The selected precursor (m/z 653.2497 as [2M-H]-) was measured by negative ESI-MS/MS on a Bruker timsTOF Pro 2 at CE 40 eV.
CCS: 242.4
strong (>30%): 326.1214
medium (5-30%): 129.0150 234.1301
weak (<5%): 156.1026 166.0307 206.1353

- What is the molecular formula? C16H19F2NO4
- Note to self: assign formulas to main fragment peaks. 326.1214 C16H18F2NO4-; 234.1301 C14H17FNO-; 166.0307 C8H5FNO2-
- Top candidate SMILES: C1CC(CC(=O)O)CCN(C(=O)COc2ccc(F)cc2F)C1
